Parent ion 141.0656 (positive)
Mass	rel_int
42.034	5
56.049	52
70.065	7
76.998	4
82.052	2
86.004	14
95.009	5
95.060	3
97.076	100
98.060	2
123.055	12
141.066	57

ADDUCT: [M+H]+
CANDIDATE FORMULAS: C6H8N2O2 (-1.8 ppm)
FORMULA: C6H8N2O2
RDBE: 4
SMILES: Cc1c(C(=O)O)cnn1C
INSTRUMENT: Orbitrap ID-X
COLLISION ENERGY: 30% (normalized)
